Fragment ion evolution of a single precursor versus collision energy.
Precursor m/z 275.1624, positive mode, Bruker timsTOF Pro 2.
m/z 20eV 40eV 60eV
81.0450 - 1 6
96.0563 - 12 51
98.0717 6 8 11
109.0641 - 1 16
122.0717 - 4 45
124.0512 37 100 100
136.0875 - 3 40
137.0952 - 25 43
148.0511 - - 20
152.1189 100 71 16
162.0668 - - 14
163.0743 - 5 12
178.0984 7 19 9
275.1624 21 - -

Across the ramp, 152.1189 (C8H14N3+) is the base peak at the low end and 124.0512 (C5H6N3O+) at the high end.
1. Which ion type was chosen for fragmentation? [M+H]+
2. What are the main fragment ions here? 178.0984 C9H12N3O+; 162.0668 C8H8N3O+; 152.1189 C8H14N3+; 136.0875 C7H10N3+; 124.0512 C5H6N3O+; 98.0717 C4H8N3+; 96.0563 C4H6N3+
3. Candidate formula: C13H18N6O
4. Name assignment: 1-(6-tert-butylpyridazin-3-yl)-3-(1-methyl-1H-pyrazol-3-yl)urea
5. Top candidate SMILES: Cn1ccc(NC(=O)Nc2ccc(C(C)(C)C)nn2)n1
